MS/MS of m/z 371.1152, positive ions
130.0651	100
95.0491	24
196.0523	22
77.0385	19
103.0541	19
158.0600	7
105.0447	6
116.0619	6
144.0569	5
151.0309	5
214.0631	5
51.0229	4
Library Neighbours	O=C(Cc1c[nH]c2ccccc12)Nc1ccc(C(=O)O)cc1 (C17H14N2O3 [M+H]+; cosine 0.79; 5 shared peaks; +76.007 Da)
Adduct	[M+H]+
Neutral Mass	370.1084
Candidate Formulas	C20H19ClN2O3 (-1.3 ppm), C13H16ClFN8O2 (+2.8 ppm), C19H11FN8 (-3.1 ppm), C20H22Cl2F2 (+3.4 ppm), C14H24Cl2N2O5 (+4.6 ppm); 64 CHNOPSFCl formulas within 5 ppm
Formula	C20H19ClN2O3
Fragments	214.0631 C10H13ClNO2+; 196.0523 C10H11ClNO+; 158.0600 C10H8NO+; 151.0309 C9H8Cl+; 130.0651 C9H8N+; 116.0619 C9H8+; 103.0541 C8H7+; 77.0385 C6H5+
Diagnostic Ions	130.0651 = indolylmethyl (quinolinium); 77.0385 = phenyl
Rdbe	12
Smiles	O=C(O)CC(CNC(=O)Cc1c[nH]c2ccccc12)c1ccc(Cl)cc1
Instrument	Orbitrap ID-X, MSn scans merged into one pseudo-MS2
Collision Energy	stepped or merged NCE 20/30/40/60
